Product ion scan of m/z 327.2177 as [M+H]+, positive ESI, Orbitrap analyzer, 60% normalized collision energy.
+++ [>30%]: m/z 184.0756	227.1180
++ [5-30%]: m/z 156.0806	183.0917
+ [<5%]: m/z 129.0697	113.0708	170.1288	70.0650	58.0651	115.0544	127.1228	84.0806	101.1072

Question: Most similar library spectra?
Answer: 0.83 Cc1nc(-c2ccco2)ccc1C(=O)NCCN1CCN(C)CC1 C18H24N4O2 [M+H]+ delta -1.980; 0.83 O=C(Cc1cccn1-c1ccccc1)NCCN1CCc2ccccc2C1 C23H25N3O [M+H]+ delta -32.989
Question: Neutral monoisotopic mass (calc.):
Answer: 326.2107
Question: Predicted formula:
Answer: C19H26N4O
Question: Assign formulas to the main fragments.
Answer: 227.1180 C14H15N2O+; 184.0756 C12H10NO+; 183.0917 C12H11N2+; 170.1288 C8H16N3O+; 156.0806 C11H10N+; 113.0708 C5H9N2O+
Question: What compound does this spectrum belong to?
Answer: 1-METHYL-N-[2-(4-METHYLPIPERAZIN-1-YL)ETHYL]-4-PHENYL-1H-PYRROLE-2-CARBOXAMIDE
Question: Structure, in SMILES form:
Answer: CN1CCN(CCNC(=O)c2cc(-c3ccccc3)cn2C)CC1
